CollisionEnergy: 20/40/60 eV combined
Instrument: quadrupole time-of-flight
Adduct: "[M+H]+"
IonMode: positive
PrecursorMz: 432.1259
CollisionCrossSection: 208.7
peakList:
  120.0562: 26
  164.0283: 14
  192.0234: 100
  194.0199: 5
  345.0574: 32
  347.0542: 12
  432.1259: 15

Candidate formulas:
C20H22ClN5O2S (+0.8 ppm), C15H17ClF3N9O (-2.4 ppm), C16H20F6N3O2P (-2.6 ppm), C11H25ClF3N5O5S (-7.1 ppm), C23H24ClFNO2P (-7.2 ppm); 221 CHNOPSFCl formulas within 10 ppm
What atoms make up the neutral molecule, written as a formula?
C20H22ClN5O2S
Proposed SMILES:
Cn1cc(-c2nc(C(=O)NCC(c3cccc(Cl)c3)N3CCOCC3)cs2)cn1
